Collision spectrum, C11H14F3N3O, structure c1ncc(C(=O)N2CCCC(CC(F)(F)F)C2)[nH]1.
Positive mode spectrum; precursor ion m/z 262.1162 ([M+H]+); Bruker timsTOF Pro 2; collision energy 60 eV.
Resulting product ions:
67.0295, int 0.077
68.0135, int 0.114
95.0244, int 1.000
123.0417, int 0.025
168.1002, int 0.040
